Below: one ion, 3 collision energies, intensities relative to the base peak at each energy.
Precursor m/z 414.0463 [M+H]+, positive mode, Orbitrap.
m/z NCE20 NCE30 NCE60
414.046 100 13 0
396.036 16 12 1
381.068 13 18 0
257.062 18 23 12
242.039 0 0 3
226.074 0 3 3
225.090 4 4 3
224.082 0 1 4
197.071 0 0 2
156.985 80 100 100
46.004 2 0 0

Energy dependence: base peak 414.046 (C20H14ClFN3O2S+) at low CE -> 156.985 (C7H3ClFO+) at high CE.
{"fragments": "396.036 C20H12ClFN3OS+, 381.068 C20H13ClFN3O2+, 156.985 C7H3ClFO+", "formula": "C20H13ClFN3O2S", "smiles": "CN1C(=O)c2cccnc2Sc2cc(NC(=O)c3c(F)cccc3Cl)ccc21"}
